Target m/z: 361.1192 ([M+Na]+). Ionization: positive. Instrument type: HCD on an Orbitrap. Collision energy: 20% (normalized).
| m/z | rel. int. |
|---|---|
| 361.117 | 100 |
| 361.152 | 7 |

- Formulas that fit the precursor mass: C16H22N2O4S (-0.1 ppm), C9H22N8O2S2 (-2.2 ppm), C13H23FN2O5S (-3.5 ppm); 34 CHNOPSFCl formulas within 5 ppm
- Anyone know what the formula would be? C16H22N2O4S
